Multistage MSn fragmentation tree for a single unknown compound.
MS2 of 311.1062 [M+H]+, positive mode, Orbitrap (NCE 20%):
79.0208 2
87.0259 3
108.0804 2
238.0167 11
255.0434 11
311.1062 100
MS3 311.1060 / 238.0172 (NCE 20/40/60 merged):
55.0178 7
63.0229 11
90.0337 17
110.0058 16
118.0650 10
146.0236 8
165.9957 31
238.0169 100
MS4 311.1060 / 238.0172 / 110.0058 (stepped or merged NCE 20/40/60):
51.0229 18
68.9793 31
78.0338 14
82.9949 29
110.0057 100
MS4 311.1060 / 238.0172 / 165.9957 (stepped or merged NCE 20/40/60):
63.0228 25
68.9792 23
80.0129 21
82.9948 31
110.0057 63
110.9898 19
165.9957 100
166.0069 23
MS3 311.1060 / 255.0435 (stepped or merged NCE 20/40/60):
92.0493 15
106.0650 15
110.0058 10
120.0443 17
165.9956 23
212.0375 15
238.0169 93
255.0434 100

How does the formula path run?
C14H19N2O4S+, minus C4H11N gives C10H8NO4S+, minus C5H4O4 gives C5H4NS+
C14H19N2O4S+, minus C4H11N gives C10H8NO4S+, minus C3H4O2 gives C7H4NO2S+
C14H19N2O4S+, minus C4H8 gives C10H11N2O4S+
1. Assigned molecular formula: C14H18N2O4S
2. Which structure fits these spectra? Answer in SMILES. CC(C)CNC(=O)c1cccc(N2C(=O)CCS2(=O)=O)c1
